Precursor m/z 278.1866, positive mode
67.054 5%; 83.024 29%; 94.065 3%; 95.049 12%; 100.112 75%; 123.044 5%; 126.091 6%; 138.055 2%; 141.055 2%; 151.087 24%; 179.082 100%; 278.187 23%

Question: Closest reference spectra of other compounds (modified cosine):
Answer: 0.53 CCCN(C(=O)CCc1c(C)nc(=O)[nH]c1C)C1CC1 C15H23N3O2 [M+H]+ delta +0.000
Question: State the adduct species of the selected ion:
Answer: [M+H]+
Question: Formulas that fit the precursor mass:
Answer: C15H23N3O2 (+1.1 ppm), C8H23N9S (-1.4 ppm), C10H24ClN7 (+4.2 ppm); 5 CHNOPSFCl formulas within 5 ppm
Question: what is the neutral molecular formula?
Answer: C15H23N3O2
Question: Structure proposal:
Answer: C1CCCCCN1C(=O)C1C(c2nc(C)no2)C1(C)C
Question: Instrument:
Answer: Orbitrap ID-X
Question: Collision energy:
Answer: 30% (normalized)
